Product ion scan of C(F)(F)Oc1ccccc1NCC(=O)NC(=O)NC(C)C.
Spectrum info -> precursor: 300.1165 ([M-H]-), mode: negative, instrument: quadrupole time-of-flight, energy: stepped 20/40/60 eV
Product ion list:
93.0367 7; 107.0373 33 C6H5NO-; 107.0402 7; 118.0312 6; 120.0454 100 C7H6NO-; 148.0396 42 C8H6NO2-;
165.0662 47 C8H9N2O2-; 175.0493 21 C9H7N2O2-; 175.0532 14; 175.0558 17; 215.0630 32; 215.0675 18
